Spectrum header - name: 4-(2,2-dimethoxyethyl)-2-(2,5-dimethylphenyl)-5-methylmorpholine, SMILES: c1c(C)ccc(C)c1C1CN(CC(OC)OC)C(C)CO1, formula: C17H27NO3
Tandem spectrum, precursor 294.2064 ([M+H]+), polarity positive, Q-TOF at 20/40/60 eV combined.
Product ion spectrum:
91.055 (147) 105.070 (117) 115.055 (81) 119.086 (117) 129.070 (80) 131.083 (194) 133.102 (367) 157.089 (120) 163.112 (134) 172.113 (116) 230.154 (425) 262.181 (999) 294.207 (135)
Ion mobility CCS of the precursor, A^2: 172.7
